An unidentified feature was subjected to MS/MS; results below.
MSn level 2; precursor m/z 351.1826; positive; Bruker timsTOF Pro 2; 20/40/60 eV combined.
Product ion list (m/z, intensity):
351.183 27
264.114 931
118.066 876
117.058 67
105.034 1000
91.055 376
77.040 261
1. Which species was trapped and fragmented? [M+H]+
2. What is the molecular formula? C20H22N4O2
3. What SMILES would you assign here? c1cccc(-c2nc(CNc3ccccc3CN3CCOCC3)no2)c1
